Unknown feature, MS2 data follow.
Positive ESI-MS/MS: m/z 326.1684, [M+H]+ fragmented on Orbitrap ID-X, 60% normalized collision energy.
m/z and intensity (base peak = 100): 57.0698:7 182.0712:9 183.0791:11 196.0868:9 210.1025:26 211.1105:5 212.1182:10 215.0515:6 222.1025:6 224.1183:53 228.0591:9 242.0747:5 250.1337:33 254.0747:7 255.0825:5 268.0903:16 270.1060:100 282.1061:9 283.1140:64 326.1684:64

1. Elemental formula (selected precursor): C19H24N3S+
2. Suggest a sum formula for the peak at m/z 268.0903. C15H14N3S+
3. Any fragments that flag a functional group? 57.0698 = butyl cation
4. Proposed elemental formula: C19H23N3S
5. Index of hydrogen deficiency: 10
6. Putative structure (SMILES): CCCCc1ccc(-c2c(C#N)c(N)nc3c2CCCCC3)s1
